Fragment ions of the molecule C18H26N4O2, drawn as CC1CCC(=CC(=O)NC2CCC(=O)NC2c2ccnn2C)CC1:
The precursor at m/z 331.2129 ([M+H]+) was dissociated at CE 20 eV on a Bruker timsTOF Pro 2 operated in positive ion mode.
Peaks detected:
mz int
109.1019 2
129.1026 8
137.0966 100
177.1136 9
178.0978 7
195.1247 37
204.1388 7
249.1604 5
314.1874 3
331.2136 32
CCS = 188.1
